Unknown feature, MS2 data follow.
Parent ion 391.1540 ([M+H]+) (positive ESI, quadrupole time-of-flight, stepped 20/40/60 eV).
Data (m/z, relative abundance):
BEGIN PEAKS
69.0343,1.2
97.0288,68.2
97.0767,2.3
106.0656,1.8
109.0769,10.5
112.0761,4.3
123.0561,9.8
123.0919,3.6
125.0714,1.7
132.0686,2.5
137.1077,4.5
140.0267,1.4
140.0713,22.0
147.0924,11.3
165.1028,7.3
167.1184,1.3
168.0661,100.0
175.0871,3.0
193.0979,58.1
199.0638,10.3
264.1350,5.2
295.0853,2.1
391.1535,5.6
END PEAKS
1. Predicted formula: C19H23ClN4O3
2. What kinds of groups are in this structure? amide, benzene ring, pyrazole, aryl chloride
3. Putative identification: N-(3-chlorophenyl)-2-{1-[(2S,3S)-2-(1,5-dimethyl-1H-pyrazol-4-yl)oxolan-3-yl]-N-methylformamido}acetamide
4. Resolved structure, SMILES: Cc1c(C2OCCC2C(=O)N(C)CC(=O)Nc2cccc(Cl)c2)cnn1C
